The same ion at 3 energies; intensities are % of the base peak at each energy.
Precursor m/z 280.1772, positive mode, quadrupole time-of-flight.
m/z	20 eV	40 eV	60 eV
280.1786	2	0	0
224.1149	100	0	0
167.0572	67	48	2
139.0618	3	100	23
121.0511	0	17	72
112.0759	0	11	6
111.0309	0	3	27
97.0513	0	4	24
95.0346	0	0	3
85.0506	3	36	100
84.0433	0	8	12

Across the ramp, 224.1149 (C9H14N5O2+) is the base peak at the low end and 85.0506 (C2H5N4+) at the high end.
{"adduct": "[M+H]+", "formula": "C13H21N5O2", "smiles": "CCN1CC(C(=O)Nc2ncnn2C(C)(C)C)CC1=O"}
